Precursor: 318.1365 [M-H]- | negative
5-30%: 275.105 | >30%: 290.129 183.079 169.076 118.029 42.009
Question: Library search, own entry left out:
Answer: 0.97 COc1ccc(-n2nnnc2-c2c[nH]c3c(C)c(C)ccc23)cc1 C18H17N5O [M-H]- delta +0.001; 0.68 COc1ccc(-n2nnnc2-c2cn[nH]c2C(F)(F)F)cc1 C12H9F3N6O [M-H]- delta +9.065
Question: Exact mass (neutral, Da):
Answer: 319.1445
Question: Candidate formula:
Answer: C15H18FN5O2
Question: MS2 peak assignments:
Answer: 118.029 C7H4NO-
Question: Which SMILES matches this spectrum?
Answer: O=C1CN(C2CCN(c3ncncc3F)CC2)C(=O)N1C1CC1
Question: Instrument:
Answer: Orbitrap ID-X
Question: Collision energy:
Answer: 30% (normalized)
